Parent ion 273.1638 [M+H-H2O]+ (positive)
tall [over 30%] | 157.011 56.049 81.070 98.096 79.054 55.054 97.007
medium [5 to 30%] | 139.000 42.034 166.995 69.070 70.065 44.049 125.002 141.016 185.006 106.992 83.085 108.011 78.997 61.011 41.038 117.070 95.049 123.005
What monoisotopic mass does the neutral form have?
290.1664
Possible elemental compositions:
C21H22O (+0.1 ppm), C13H23F5O (+0.6 ppm), C13H26N2O3S (+2.3 ppm), C18H23FO2 (-3.9 ppm); 8 CHNOPSFCl formulas within 5 ppm
What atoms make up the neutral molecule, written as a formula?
C13H26N2O3S
What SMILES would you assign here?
CC1CCN(S(=O)(=O)N(C)CC2(O)CCCC2)CC1
Which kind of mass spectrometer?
Orbitrap ID-X
Energy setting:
NCE 60
